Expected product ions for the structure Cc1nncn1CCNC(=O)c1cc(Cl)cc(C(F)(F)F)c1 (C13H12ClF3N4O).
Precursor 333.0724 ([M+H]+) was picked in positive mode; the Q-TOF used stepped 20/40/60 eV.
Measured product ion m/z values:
STRONG (>30%) | 178.9879 [C7H3ClF3+], 206.9828 [C8H3ClF3O+], 250.0251 [C10H8ClF3NO+]
MEDIUM (5-30%) | 333.0725 [C13H13ClF3N4O+]
WEAK (<5%) | 84.0562 [C3H6N3+], 144.0185
CCS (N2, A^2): 175.9
